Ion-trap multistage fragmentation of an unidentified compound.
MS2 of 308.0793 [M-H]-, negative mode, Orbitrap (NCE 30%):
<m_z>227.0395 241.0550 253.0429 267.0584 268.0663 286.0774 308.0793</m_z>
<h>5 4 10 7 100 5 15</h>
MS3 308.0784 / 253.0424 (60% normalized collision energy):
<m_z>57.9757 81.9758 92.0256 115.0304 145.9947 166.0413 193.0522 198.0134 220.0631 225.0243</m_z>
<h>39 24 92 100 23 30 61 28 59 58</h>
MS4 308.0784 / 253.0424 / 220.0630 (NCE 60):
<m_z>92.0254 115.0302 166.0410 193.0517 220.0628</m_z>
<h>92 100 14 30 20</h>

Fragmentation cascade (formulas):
C13H12F2N5S-, minus CH5F2 gives C12H7N5S-, minus HS gives C12H6N5-
Identify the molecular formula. C13H13F2N5S. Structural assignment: CCc1cc2c(Nc3cnn(C)c3C(F)F)ncnc2s1. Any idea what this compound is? 5-(difluoromethyl)-N-{6-ethylthieno[2,3-d]pyrimidin-4-yl}-1-methyl-1H-pyrazol-4-amine.
